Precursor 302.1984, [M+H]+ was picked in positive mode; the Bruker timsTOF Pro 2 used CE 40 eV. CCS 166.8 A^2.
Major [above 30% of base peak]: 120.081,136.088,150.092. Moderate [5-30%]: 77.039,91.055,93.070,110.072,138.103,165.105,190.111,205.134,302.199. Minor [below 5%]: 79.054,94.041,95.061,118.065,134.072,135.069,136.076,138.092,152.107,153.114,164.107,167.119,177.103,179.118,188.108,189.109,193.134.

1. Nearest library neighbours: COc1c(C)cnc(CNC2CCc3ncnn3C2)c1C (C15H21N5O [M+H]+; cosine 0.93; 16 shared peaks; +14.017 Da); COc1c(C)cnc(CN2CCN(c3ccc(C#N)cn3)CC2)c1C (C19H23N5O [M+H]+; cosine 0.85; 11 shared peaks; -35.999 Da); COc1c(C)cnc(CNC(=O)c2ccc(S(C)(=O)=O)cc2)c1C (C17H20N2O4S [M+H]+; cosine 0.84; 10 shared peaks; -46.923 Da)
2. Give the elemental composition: C16H23N5O
3. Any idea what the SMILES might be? COc1c(C)cnc(CNC2CCc3nc(C)nn3C2)c1C
4. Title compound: N-[(4-methoxy-3,5-dimethylpyridin-2-yl)methyl]-2-methyl-5H,6H,7H,8H-[1,2,4]triazolo[1,5-a]pyridin-6-amine
